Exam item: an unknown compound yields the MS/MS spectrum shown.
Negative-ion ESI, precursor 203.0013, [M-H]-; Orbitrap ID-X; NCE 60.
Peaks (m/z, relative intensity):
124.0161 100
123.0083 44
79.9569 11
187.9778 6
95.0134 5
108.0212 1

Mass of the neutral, [M-H]- basis: 203.0013 + 1.0073 = 204.0086 Da
Searched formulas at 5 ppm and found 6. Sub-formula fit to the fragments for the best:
C9H5N2O2P -1.4 ppm, 7%
C5H10F2O2S2 -2.2 ppm, 90%
C10H5ClN2O -2.3 ppm, 4%
C7H8O5S -3.3 ppm, 100%
C8H9FOS2 +3.4 ppm, 0%
Only C7H8O5S explains m/z 79.9569, assigning it to O3S-; C5H10F2O2S2 does not.
Formula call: C7H8O5S | -3.3 ppm | RDBE 4
How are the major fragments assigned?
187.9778 C6H4O5S-, loss of a methyl radical (CH3)
79.9569 O3S-, loss of C7H7O2; SO3 radical anion
Give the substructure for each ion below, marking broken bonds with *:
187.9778 *Oc1cc(S(=O)(=O)O)ccc1O
79.9569 *S(=O)(=O)O
The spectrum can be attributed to 4-hydroxy-3-methoxybenzenesulfonic acid, C7H8O5S, COc1cc(S(=O)(=O)O)ccc1O.
What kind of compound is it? Phenols / Methoxyphenols
